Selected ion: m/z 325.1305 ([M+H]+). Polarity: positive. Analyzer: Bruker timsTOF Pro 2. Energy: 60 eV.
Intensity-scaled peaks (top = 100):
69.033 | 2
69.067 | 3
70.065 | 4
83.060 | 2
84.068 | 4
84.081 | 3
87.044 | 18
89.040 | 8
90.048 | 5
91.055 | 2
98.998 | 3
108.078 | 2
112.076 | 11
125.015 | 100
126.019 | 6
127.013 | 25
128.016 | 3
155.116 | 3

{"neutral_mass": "324.1241", "formula": "C16H21ClN2O3", "fragments": "125.015 C7H6Cl+, 112.076 C6H10NO+, 87.044 C4H7O2+, 84.068 C4H8N2+, 70.065 C4H8N+", "smiles": "O=C(O)CCCN1CCN(C(=O)Cc2ccc(Cl)cc2)CC1"}
